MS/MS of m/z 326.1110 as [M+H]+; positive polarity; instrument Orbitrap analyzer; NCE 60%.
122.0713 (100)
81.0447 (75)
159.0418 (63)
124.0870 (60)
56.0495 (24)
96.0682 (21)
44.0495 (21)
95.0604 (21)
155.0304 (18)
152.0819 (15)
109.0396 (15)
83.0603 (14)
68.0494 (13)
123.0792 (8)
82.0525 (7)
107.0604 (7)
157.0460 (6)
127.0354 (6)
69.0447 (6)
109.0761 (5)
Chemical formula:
C15H14F3N3O2
Assign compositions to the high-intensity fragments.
159.0418 C8H6F3+, 124.0870 C6H10N3+, 122.0713 C6H8N3+, 81.0447 C4H5N2+, 56.0495 C3H6N+
Assigned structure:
C(O)(C(=O)N1CCn2ccnc2C1)c1cccc(C(F)(F)F)c1
